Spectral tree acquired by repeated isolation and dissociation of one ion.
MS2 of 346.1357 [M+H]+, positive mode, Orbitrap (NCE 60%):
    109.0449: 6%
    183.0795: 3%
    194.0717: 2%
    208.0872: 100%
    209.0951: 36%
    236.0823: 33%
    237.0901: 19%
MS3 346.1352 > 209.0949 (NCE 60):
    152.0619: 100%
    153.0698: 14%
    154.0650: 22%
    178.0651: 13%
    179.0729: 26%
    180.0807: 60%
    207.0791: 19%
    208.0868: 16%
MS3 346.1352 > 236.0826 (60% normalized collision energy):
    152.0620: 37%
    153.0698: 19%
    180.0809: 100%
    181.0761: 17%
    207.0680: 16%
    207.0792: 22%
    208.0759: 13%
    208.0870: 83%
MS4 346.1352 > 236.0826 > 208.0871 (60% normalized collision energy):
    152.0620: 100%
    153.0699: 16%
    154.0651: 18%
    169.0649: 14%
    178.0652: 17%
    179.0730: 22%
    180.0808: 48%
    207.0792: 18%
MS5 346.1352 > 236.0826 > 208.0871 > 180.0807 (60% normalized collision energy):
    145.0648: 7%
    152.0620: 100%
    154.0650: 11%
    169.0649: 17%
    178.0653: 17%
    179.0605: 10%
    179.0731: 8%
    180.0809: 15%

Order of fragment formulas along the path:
C21H17FN3O+ -(C8H6FO)-> C13H11N3+
C21H17FN3O+ -(C7H7F)-> C14H10N3O+ -(CO)-> C13H10N3+ -(N2)-> C13H10N+
formula	C21H16FN3O
name	LolCDE-IN-1
smiles	Fc1ccc(COc2cccc(-c3[nH]ncc3-c3ccncc3)c2)cc1
